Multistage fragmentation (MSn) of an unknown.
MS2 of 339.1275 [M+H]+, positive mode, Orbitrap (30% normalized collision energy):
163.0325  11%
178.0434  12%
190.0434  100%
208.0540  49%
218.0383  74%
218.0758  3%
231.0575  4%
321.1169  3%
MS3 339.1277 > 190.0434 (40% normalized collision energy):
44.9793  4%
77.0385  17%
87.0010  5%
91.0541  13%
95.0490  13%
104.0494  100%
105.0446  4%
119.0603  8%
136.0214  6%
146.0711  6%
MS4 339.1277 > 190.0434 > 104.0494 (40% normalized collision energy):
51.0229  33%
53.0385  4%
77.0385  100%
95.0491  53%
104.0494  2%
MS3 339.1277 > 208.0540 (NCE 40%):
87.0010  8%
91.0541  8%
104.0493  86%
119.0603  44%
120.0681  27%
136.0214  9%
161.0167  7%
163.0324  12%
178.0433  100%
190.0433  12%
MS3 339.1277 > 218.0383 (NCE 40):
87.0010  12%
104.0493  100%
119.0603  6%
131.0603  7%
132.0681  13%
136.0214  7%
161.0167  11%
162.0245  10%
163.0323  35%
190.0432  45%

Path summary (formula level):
C18H19N4OS+ -(C9H11NO)-> C9H8N3S+ -(C2H2N2S)-> C7H6N+
C18H19N4OS+ -(C8H11N)-> C10H8N3OS+
FORMULA: C18H18N4OS
SMILES: CCc1cccc(NC(=O)CSc2ncnn2-c2ccccc2)c1
